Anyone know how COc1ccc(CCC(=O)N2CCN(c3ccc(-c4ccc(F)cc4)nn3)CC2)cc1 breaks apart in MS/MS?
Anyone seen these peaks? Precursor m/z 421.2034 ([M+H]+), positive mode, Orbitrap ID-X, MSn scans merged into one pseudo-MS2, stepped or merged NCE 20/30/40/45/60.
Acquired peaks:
- 259.1353=100
- 216.0932=60
- 421.2032=41
- 121.0647=31
- 78.0464=15
- 242.1088=11
- 66.0337=9
- 83.0602=8
- 173.0509=6
- 136.0868=6
- 175.0665=5
- 70.0650=5
